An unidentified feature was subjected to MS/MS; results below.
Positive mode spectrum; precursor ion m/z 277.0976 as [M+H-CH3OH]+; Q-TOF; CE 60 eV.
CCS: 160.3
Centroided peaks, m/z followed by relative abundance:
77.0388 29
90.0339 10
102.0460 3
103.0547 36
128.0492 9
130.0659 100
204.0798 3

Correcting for [M+H-CH3OH]+, the parent compound comes out at 277.0976 + 31.0189 = 308.1165 Da.
We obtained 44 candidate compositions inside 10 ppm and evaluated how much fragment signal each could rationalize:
C18H16N2O3 +1.4 ppm, 100%
C15H17FN2O4 -2.3 ppm, 100%
C8H14F2N8O3 +2.7 ppm, 100%
Fragment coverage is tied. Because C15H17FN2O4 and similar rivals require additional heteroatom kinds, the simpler C18H16N2O3 is chosen (+1.4 ppm; RDBE 12).
With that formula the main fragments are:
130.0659 C9H8N+, loss of C8H5NO2; indolylmethyl (quinolinium)
128.0492 C9H6N+, loss of C8H7NO2
90.0339 C6H4N+, loss of C11H9NO2
77.0388 C6H5+, loss of C11H8N2O2; phenyl
These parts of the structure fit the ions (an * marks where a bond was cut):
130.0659 *Cc1c[nH]c2ccccc12
128.0492 *Cc1c[nH]c2ccccc12
90.0339 *Nc1ccccc1*
77.0388 *c1ccccc1*
Verdict: COC(=O)c1ccccc1NC(=O)Cc1c[nH]c2ccccc12 (formula C18H16N2O3).
What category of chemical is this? Benzene and substituted derivatives
